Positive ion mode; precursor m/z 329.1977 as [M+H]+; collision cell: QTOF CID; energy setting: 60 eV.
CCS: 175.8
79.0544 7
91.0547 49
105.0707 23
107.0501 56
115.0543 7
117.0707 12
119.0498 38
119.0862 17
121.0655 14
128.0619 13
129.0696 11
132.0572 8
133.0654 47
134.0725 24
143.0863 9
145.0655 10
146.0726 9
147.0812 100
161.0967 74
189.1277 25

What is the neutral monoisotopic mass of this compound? 328.1899
Top-ranked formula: C18H24N4O2
Can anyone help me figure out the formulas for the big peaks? 161.0967 C11H13O+, 147.0812 C10H11O+, 133.0654 C9H9O+, 107.0501 C7H7O+, 91.0547 C7H7+
Substructure-indicative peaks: 91.0547 = benzyl/tropylium
Which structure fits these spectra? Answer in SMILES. CCC(NC(=O)CCn1cncn1)c1ccc2c(c1)CC(C)(C)O2
